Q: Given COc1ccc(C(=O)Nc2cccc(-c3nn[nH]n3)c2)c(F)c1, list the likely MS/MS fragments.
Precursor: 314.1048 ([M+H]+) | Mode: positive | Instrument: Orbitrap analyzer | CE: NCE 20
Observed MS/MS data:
- Large (over 30%): 153.035 [C8H6FO2+], 286.099
- Medium (5 to 30%): 160.051
- Small (up to 5%): 127.055 [C7H8FO+], 314.105 [C15H13FN5O2+]
